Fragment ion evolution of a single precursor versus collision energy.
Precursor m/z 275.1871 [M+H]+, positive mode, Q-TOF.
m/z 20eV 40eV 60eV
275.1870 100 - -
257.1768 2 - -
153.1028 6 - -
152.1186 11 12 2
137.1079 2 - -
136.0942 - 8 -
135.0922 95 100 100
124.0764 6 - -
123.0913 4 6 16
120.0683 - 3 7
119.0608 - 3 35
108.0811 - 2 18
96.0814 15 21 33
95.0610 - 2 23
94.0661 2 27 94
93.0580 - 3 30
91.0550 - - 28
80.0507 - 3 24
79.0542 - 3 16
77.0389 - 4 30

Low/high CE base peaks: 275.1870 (C15H23N4O+) / 135.0922 (C8H11N2+).
1. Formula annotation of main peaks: 152.1186 C8H14N3+; 135.0922 C8H11N2+; 123.0913 C7H11N2+; 119.0608 C7H7N2+; 108.0811 C7H10N+; 96.0814 C6H10N+; 95.0610 C5H7N2+; 94.0661 C6H8N+
2. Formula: C15H22N4O
3. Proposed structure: C1CC2CNCC12C(=O)NCc1cc(C2CC2)nn1C
